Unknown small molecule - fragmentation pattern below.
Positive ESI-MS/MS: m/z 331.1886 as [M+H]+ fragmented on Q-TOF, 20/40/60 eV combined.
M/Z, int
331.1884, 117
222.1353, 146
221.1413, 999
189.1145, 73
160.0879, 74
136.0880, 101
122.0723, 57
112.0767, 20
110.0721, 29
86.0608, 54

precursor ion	C16H23N6O2+
fragments	221.1413 C11H17N4O+; 189.1145 C10H13N4+; 160.0879 C9H10N3+; 136.0880 C7H10N3+; 122.0723 C6H8N3+; 86.0608 C4H8NO+
formula	C16H22N6O2
smiles	COC1CC(c2nc(C3CC3)n[nH]2)N(Cc2noc(C3CC3)n2)C1
